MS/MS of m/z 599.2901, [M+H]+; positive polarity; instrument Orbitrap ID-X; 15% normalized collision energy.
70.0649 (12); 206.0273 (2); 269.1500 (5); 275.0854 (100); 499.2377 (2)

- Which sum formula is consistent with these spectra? C31H42N4O6S
- Annotate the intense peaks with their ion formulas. 269.1500 C13H21N2O4+, 70.0649 C4H8N+
- What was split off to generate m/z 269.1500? C18H22N2O2S
- Structure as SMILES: CC(C(=O)NC(C(=O)N1CCCC1c1nc(C(=O)c2cccc(O)c2)cs1)C1CCCCC1)N(C)C(=O)OC(C)(C)C
- Compound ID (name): cIAP1 ligand 1
